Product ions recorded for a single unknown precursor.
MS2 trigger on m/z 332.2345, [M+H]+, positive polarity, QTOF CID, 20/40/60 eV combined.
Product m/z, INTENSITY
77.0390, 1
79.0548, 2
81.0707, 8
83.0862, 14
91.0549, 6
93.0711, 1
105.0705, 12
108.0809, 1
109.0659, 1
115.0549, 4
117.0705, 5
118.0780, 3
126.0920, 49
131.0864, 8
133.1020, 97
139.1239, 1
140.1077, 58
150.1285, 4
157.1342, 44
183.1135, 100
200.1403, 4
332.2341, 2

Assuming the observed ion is [M+H]+, M is 332.2345 - 1.0073 = 331.2272 Da.
Formula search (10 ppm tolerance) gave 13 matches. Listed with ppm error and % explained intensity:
C16H30FN3O3 +0.3 ppm, 68%
C19H29N3O2 +3.8 ppm, 99%
C16H33N3O2S -6.4 ppm, 67%
C12H26FN9O +8.4 ppm, 71%
Highest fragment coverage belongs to C19H29N3O2, which deviates by +3.8 ppm and has RDBE 7.
Consistent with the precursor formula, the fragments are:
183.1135 C9H15N2O2+, loss of C10H15N
157.1342 C8H17N2O+, loss of C11H13NO
140.1077 C8H14NO+, loss of C11H16N2O
133.1020 C10H13+, loss of C9H17N3O2
126.0920 C7H12NO+, loss of C12H18N2O
105.0705 C8H9+, loss of C11H21N3O2
83.0862 C6H11+, loss of C13H19N3O2
The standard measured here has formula C19H29N3O2 and structure N(C(=O)NC1CCC(C(=O)NC)CC1)C(C)c1cc(C)cc(C)c1.
